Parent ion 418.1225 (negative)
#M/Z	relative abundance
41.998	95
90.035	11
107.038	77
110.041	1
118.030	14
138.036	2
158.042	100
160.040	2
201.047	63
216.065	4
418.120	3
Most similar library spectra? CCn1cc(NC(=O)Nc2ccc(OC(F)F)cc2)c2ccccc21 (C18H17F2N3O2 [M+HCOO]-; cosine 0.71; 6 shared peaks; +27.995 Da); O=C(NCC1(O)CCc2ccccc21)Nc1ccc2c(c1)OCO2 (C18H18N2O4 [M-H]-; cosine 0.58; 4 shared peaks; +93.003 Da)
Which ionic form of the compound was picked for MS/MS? [M-H]-
Which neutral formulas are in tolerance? C20H19F2N3O5 (+1.2 ppm), C17H20F3N3O6 (-1.5 ppm), C12H24ClF2N7O3S (-4.8 ppm); 93 CHNOPSFCl formulas within 5 ppm
What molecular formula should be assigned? C20H19F2N3O5
Major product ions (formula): 158.042 C7H6F2NO-; 107.038 C6H5NO-; 41.998 CNO-
Structurally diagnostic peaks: 41.998 = cyanate
SMILES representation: O=C(Nc1ccc(OC(F)F)cc1)NC1CC(=O)N(c2ccc3c(c2)OCCO3)C1
MS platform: Orbitrap ID-X, MSn scans merged into one pseudo-MS2
Collision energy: stepped or merged NCE 15/20/40/60
